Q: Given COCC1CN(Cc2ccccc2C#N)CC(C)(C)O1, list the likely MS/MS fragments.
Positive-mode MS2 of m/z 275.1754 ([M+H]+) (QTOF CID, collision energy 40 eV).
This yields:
84.0817 38 C5H10N+
89.0394 10 C7H5+
116.0502 100 C8H6N+
133.0767 2 C8H9N2+
145.0771 5 C9H9N2+
159.0922 2 C10H11N2+
171.0929 3 C11H11N2+
187.1240 4 C12H15N2+
